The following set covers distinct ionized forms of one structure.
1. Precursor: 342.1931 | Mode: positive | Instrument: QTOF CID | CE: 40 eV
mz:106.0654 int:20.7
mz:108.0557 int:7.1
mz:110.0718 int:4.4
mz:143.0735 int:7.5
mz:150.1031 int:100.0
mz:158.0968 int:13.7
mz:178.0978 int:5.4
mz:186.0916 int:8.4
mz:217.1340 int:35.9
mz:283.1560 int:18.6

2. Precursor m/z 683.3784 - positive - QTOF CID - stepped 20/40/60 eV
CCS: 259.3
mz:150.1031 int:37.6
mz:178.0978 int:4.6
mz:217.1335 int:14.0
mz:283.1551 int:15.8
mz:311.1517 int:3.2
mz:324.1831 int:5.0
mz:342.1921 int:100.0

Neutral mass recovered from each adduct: 341.1858 from 342.1931 as [M+H]+, 341.1856 from 683.3784 as [2M+H]+.
{"formula": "C18H23N5O2", "fragments": "from the [M+H]+ precursor, 283.1560 C16H19N4O+; 217.1340 C13H17N2O+; 158.0968 C11H12N+; 150.1031 C8H12N3+; 106.0654 C7H8N+", "smiles": "CNC(=O)Cc1ccc(NC2CCCN(c3cnn(C)c3)C2=O)cc1", "name": "N-methyl-2-(4-{[1-(1-methyl-1H-pyrazol-4-yl)-2-oxopiperidin-3-yl]amino}phenyl)acetamide"}
